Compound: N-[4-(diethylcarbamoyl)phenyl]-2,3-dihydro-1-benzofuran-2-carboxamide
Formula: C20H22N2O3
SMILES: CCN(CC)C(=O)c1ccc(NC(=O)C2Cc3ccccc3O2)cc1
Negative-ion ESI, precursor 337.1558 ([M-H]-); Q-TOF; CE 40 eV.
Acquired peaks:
MZ: 91.0424; 92.0503; 119.0380; 119.0501; 147.0569; 161.0721; 162.0806; 191.1190
Intensity: 5; 7; 23; 16; 13; 3; 43; 100
ion: C6H5N-; C6H6N-; C7H5NO-; C8H7O-; -; C9H9N2O-; C9H10N2O-; C11H15N2O-
CCS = 194.8
